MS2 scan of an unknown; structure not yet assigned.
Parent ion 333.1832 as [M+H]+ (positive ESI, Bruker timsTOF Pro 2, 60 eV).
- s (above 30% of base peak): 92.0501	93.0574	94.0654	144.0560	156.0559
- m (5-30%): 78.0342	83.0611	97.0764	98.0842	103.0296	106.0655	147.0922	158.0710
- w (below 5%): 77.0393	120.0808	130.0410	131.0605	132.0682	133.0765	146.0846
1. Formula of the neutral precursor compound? C19H20N6
2. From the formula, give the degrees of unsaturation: 13
3. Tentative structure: N#Cc1ccc2ncc(CN3CCN(Cc4cccnc4)CC3)n2c1
